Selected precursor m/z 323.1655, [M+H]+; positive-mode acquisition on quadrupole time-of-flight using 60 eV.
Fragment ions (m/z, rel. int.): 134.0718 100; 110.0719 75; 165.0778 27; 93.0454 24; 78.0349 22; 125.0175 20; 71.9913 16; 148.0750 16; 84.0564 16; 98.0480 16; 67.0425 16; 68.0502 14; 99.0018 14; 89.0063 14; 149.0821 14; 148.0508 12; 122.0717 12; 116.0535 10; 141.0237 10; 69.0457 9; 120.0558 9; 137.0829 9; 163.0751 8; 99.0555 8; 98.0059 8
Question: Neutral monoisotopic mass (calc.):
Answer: 322.1576
Question: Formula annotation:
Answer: C14H22N6OS
Question: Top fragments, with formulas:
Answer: 165.0778 C7H9N4O+; 134.0718 C7H8N3+; 125.0175 C5H5N2S+; 110.0719 C5H8N3+; 93.0454 C5H5N2+; 84.0564 C3H6N3+; 78.0349 C5H4N+; 67.0425 C4H5N+
Question: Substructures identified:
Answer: methoxy, pyrrolidine
Question: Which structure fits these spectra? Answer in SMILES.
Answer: COC1CC(c2nc(C)n[nH]2)N(c2nc(C(C)(C)C)ns2)C1
